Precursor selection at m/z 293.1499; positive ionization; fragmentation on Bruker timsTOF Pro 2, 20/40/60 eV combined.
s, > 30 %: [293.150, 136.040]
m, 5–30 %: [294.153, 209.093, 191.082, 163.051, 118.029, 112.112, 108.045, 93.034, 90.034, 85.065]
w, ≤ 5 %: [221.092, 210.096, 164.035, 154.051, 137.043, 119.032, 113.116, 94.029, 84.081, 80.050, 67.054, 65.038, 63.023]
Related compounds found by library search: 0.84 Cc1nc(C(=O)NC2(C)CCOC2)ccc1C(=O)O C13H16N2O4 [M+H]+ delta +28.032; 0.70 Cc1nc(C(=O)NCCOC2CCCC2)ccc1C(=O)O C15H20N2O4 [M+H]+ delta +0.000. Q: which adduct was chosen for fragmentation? [M+H]+. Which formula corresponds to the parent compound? C15H20N2O4. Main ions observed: 209.093 C10H13N2O3+, 136.040 C7H6NO2+, 118.029 C7H4NO+. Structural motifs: carboxylic acid; amide; pyridine. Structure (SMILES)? C(=O)(O)c1ccc(C(=O)N(CC)CC2CCCO2)nc1C.
